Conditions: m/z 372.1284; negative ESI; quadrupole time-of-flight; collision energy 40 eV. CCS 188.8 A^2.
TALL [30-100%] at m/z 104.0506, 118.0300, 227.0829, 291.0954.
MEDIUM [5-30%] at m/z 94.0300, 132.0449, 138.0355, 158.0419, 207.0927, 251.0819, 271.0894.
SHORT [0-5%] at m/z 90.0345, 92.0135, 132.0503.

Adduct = [M-H]-
Neutral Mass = 373.1350
Formula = C18H17F2N5O2
Rdbe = 12
Smiles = O=C(c1cccc(OCC(F)F)n1)N(Cc1ccccc1)Cc1c[nH]nn1
